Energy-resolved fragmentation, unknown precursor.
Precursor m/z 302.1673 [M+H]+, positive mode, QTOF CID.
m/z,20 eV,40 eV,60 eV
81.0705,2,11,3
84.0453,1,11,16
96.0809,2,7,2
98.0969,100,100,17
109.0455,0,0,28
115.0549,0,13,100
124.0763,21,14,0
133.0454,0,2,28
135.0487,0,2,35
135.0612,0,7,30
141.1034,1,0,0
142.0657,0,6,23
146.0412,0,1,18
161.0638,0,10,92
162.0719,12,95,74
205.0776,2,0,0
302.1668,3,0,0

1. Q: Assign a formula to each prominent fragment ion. 162.0719 C10H9FN+; 161.0638 C10H8FN+; 146.0412 C9H5FN+; 135.0487 C8H6FN+; 133.0454 C9H6F+; 124.0763 C7H10NO+; 109.0455 C7H6F+; 98.0969 C6H12N+
2. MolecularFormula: C17H20FN3O
3. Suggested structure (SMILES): C(=O)(NCCc1c[nH]c2ccc(F)cc12)N(CC=C)C1CC1
